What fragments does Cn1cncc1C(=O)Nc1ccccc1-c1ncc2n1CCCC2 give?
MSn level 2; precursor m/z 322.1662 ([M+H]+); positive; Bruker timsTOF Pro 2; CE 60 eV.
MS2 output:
(81.045 90)  (82.027 6)  (82.063 7)  (83.060 15)  (109.041 100)  (116.051 6)  (145.042 12)  (170.096 5)  (182.073 5)  (198.066 44)  (212.083 6)  (240.110 7)
Ion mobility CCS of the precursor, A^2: 176.7
